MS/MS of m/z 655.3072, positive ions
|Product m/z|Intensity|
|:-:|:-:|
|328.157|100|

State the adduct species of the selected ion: [2M+H]+
Give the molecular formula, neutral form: C17H18FN5O
What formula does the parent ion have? C34H37F2N10O2+
Major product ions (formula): 328.157 C17H19FN5O+
MS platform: Bruker timsTOF Pro 2
Energy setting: 20 eV
CCS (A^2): 242.5
